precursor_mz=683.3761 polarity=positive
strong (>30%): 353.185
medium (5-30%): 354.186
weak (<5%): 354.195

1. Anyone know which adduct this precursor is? [2M+Na]+
2. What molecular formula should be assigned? C19H26N2O3
3. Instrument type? Bruker timsTOF Pro 2
4. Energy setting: 40 eV
5. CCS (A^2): 261.0
